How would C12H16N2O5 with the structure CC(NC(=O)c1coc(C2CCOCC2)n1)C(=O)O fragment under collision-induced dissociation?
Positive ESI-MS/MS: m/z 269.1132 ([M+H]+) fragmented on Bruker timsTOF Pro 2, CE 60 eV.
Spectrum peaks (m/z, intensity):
{"Mz": [150.0553, 122.0602, 120.0447, 106.0653, 96.0814, 94.0660, 93.0579, 80.0506, 79.0551, 78.0348, 77.0394, 67.0549],
 "rel": [41, 79, 21, 28, 26, 100, 36, 41, 33, 20, 64, 24]}
CCS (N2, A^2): 165.5
